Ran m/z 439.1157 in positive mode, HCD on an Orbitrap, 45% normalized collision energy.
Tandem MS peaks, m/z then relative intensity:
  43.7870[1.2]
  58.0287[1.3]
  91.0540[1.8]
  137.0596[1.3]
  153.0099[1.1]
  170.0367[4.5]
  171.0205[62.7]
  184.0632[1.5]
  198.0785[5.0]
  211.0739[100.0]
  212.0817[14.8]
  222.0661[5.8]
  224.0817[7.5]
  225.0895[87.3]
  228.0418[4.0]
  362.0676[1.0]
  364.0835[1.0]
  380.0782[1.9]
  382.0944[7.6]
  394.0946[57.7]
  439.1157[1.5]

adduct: [M+H]+
neutral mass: 438.1095
fragments: 394.0946 C21H17ClN3O3+, 382.0944 C20H17ClN3O3+, 224.0817 C13H10N3O+, 212.0817 C12H10N3O+, 171.0205 C8H8ClO2+
formula: C22H19ClN4O4
rdbe: 15
smiles: COc1cc(CNc2cccc(-c3nc4ncccc4o3)c2)cc(Cl)c1OCC(N)=O
